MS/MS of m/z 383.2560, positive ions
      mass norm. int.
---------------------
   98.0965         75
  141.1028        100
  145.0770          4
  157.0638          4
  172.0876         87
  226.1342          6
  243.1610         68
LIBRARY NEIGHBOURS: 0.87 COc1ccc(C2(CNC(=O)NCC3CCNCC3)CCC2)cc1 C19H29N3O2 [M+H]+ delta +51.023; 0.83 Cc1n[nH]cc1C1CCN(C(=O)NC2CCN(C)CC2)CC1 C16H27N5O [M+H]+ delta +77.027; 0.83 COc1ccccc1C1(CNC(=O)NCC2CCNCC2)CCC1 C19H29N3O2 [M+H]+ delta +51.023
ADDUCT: [M+H]+
FORMULA: C21H30N6O
FRAGMENTS: 243.1610 C14H19N4+; 226.1342 C14H16N3+; 172.0876 C10H10N3+; 145.0770 C9H9N2+; 141.1028 C7H13N2O+; 98.0965 C6H12N+
SMILES: CC1(C)Cc2c(cnn2-c2ccncc2)CN(C(=O)NC2CCCCNC2)C1
INSTRUMENT: Bruker timsTOF Pro 2
COLLISION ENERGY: 40 eV
CCS: 199.8
